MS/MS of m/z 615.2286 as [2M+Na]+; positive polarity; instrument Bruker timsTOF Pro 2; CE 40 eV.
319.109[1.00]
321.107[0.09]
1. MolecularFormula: C14H20N2O3S
